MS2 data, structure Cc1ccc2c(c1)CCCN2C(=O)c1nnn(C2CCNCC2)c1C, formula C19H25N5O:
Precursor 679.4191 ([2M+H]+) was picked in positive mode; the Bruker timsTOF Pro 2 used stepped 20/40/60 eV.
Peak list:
84.0816   7 = C5H10N+, 188.1077   14, 229.1346   23, 257.1411   16 = C14H17N4O+, 340.2142   100 = C19H26N5O+
CCS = 267.3
